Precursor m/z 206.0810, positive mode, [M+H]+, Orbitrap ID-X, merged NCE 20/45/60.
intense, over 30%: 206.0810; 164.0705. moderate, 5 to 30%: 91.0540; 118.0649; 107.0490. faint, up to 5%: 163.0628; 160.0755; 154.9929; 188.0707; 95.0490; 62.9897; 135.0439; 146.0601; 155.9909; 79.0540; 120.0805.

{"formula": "C11H11NO3", "smiles": "CN1C(=O)CCc2cc(C(=O)O)ccc21"}
